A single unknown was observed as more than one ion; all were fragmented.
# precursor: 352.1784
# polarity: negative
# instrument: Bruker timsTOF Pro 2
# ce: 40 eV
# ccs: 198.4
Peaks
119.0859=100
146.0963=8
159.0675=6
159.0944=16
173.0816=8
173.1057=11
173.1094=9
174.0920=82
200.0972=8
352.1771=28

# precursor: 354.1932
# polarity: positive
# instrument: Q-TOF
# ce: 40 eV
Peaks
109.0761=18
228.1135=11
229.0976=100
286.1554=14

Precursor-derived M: 353.1857 from 352.1784 as [M-H]-; 353.1859 from 354.1932 as [M+H]+.
Q: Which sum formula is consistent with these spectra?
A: C19H23N5O2
Q: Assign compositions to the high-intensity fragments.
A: from the [M+H]+ precursor, 286.1554 C16H20N3O2+; 229.0976 C13H13N2O2+; 228.1135 C13H14N3O+; 109.0761 C6H9N2+
Q: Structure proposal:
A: CC(C)c1cccc(-n2cc(O)c(C(=O)NCCCn3cccn3)n2)c1
